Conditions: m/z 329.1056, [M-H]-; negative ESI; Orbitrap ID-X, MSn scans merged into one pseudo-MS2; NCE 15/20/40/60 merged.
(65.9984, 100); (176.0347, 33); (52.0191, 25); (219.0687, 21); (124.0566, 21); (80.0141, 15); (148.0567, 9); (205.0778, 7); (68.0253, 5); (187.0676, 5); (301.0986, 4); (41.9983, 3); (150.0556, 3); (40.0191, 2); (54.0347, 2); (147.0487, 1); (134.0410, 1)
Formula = C16H15FN4O3
Rdbe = 11
Groups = amide, alcohol, benzene ring, furan, aryl fluoride
Smiles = Cc1c(F)cccc1NC(=O)c1cn(CC(O)c2ccco2)nn1
